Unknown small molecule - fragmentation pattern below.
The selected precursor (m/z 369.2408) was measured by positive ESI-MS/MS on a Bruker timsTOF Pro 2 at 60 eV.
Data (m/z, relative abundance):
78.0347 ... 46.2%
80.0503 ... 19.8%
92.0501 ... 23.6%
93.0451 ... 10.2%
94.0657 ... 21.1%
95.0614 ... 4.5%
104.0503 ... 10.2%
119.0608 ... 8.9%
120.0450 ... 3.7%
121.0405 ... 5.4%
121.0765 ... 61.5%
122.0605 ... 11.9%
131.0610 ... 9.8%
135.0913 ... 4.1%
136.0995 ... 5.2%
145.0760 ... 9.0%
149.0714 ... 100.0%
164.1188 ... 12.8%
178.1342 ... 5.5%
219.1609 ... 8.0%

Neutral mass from [M+H]+: 369.2408 - 1.0073 = 368.2335 Da.
Exam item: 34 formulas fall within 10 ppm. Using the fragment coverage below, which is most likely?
C17H29FN6O2 -0.2 ppm, 100%
C18H33N4O2P -1.6 ppm, 100%
C20H28N6O +2.9 ppm, 100%
Fragment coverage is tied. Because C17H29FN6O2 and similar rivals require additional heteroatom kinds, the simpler C20H28N6O is chosen (+2.9 ppm; RDBE 10).
Main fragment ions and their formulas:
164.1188 C9H14N3+, loss of C11H15N3O
149.0714 C8H9N2O+, loss of C12H20N4
121.0765 C7H9N2+, loss of C13H20N4O
93.0451 C5H5N2+, loss of C15H24N4O
92.0501 C6H6N+, loss of C14H23N5O
80.0503 C5H6N+, loss of C15H23N5O
78.0347 C5H4N+, loss of C15H25N5O
These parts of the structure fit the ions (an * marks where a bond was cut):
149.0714 *C(=O)c1cccnc1N(C)C
121.0765 *c1cccnc1N(C)C
93.0451 *c1cc(C)nc(*)n1
80.0503 *c1cccnc1*
These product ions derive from Cc1cc(N2CCN(C(=O)c3cccnc3N(C)C)CC2)nc(C(C)C)n1, molecular formula C20H28N6O.
